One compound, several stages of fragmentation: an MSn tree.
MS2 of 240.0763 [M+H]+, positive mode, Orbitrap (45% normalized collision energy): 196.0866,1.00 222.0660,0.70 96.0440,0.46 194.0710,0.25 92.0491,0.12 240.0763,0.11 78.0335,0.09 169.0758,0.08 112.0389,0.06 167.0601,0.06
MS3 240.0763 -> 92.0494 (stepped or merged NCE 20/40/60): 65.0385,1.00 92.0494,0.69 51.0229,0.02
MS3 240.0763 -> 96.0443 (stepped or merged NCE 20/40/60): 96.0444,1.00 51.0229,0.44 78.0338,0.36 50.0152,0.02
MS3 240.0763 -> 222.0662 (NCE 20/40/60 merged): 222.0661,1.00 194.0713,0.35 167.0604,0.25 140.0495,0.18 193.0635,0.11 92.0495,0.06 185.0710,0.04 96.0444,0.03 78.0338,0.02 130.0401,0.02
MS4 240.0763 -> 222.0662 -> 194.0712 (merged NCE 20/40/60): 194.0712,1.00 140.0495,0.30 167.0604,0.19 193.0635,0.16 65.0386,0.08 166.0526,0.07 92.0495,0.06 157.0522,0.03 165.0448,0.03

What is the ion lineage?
C13H10N3O2+ -(C8H4N2O)-> C5H6NO+
C13H10N3O2+ -(H2O)-> C13H8N3O+ -(CO)-> C12H8N3+
1. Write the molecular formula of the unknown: C13H9N3O2
2. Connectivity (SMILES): O=C(O)c1cccnc1-n1cnc2ccccc21
